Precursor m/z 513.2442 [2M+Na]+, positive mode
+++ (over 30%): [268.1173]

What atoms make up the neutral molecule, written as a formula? C12H15N5O. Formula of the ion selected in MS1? C24H30N10NaO2+. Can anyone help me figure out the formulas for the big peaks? 268.1173 C12H15N5NaO+. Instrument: Bruker timsTOF Pro 2. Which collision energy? 20 eV. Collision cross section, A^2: 219.1.
